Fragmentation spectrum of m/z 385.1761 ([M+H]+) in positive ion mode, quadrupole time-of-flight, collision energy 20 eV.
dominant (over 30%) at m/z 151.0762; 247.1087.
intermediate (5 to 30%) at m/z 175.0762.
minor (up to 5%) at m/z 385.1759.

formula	C21H24N2O5
fragments	247.1087 C13H15N2O3+, 175.0762 C11H11O2+, 151.0762 C9H11O2+
smiles	COc1ccc(CN2C(=O)NC3CC2(C)Oc2c(OC)cccc23)c(OC)c1
